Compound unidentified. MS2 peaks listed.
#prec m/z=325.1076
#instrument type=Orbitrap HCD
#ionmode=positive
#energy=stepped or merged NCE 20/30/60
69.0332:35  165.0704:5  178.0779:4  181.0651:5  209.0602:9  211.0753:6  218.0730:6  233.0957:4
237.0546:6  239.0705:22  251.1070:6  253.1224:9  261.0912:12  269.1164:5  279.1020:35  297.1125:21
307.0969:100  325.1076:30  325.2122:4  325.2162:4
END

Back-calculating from [M+H-2H2O]+, 325.1076 + 35.0139 yields a neutral mass of 360.1215 Da.
At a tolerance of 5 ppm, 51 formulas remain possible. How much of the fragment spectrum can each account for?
C10H22FN4O7P +1.2 ppm, 97%
C19H20O7 +1.5 ppm, 97%
C11H24N2O9S +3.3 ppm, 88%
Coverage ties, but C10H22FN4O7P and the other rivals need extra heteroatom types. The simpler C19H20O7 is right (+1.5 ppm; RDBE 10).
Top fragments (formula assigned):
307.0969 C19H15O4+, loss of water (H2O)
297.1125 C18H17O4+, loss of carbon monoxide (CO)
279.1020 C18H15O3+, loss of CH2O2
269.1164 C17H17O3+, loss of C2O2
239.0705 C15H11O3+, loss of C4H6O2
237.0546 C15H9O3+, loss of C4H8O2
69.0332 C4H5O+, loss of C15H12O4
So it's CC1CC(=O)C2C(O)(C1)CC(O)C13OC21C(=O)c1cccc(O)c1C3O, which fits C19H20O7.
